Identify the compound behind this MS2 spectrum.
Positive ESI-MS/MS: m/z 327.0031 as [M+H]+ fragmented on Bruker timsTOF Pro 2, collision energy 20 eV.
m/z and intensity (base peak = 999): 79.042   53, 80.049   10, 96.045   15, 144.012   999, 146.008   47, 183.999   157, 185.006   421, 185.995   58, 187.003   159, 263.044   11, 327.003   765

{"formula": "C13H11ClN2O2S2", "smiles": "O=S(=O)(c1cccnc1)N1CCSc2ccc(Cl)cc21"}
